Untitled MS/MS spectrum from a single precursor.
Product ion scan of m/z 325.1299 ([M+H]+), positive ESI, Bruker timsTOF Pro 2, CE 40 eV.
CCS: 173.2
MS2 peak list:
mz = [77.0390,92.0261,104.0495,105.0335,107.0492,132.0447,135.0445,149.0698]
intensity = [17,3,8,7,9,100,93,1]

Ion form [M+H]+; neutral M computed as 325.1299 - 1.0073 = 324.1226.
Tolerance 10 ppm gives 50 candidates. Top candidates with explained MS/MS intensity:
C10H16N10OS -0.9 ppm, 100%
C17H16N4O3 +1.2 ppm, 100%
C14H17FN4O4 -2.3 ppm, 100%
C12H17ClN8O +3.8 ppm, 100%
Tied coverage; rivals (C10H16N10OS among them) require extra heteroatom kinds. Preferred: C17H16N4O3, +1.2 ppm, RDBE 12.
Candidate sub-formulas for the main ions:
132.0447 C8H6NO+, loss of C9H11N3O2
107.0492 C7H7O+, loss of C10H10N4O2
105.0335 C7H5O+, loss of C10H12N4O2; benzoyl
104.0495 C7H6N+, loss of C10H11N3O3
77.0390 C6H5+, loss of C11H12N4O3; phenyl
These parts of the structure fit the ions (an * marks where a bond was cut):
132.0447 *CNc1ccccc1C(*)=O
107.0492 *c1ccc(OC)cc1
105.0335 *c1ccc(OC)cc1
104.0495 *CNc1ccccc1*
Formula C17H16N4O3 - structure c1cc(-c2nc(CNc3ccccc3C(N)=O)no2)ccc1OC.
